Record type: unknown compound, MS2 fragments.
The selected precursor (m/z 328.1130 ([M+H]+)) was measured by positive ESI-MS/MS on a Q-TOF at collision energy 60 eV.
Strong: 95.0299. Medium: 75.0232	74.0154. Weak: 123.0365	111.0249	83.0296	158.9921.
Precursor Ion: C14H19FN3O3S+
Formula: C14H18FN3O3S
Groups: sulfonamide, benzene ring, aryl fluoride
Smiles: N(CC)(Cc1noc(CCC)n1)S(=O)(=O)c1ccccc1F
